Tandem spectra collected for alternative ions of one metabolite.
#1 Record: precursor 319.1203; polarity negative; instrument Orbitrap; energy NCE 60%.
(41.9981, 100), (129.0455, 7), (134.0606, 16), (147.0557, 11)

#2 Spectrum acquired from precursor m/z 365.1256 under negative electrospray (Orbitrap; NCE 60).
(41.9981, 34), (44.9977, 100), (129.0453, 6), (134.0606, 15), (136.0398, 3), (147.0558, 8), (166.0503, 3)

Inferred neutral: 320.1276 from 319.1203 as [M-H]-; 320.1274 from 365.1256 as [M+HCOO]-
Formula: C18H16N4O2
Fragments: from the [M-H]- precursor, 134.0606 C8H8NO-, 129.0455 C8H5N2-, 41.9981 CNO-
Smiles: NC(=O)c1cccc(CCNC(=O)c2ccc3nccnc3c2)c1
Name: N-[2-(3-carbamoylphenyl)ethyl]quinoxaline-6-carboxamide
